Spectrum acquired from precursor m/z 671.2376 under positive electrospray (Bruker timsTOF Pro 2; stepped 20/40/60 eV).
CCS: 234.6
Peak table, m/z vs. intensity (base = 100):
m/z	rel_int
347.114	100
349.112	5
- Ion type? [2M+Na]+
- Elemental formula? C16H21ClN2O3
- Which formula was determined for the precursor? C32H42Cl2N4NaO6+
